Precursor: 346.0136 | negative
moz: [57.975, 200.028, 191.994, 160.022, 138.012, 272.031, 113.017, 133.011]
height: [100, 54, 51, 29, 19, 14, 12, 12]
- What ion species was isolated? [M-H]-
- MolecularFormula: C15H13N3OS3
- Which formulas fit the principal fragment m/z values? 191.994 C9H6NS2-, 160.022 C9H6NS-, 113.017 C4H5N2S-, 57.975 CNS-
- What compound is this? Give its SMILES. Cc1csc(NC(=O)CSc2nc(-c3ccccc3)cs2)n1
- Instrument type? Orbitrap ID-X
- Energy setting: 60% (normalized)
